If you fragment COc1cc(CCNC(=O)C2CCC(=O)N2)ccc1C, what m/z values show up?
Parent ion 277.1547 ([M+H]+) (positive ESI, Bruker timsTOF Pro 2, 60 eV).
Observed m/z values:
77.039 15 C6H5+
79.055 5 C6H7+
84.045 24 C4H6NO+
91.055 100 C7H7+
93.070 5 C7H9+
103.054 18 C8H7+
104.062 17 C8H8+
105.070 8 C8H9+
106.078 3 C8H10+
115.054 40 C9H7+
117.071 41 C9H9+
119.049 24 C8H7O+
119.086 17 C9H11+
133.065 13 C9H9O+
134.073 34 C9H10O+
149.096 10 C10H13O+
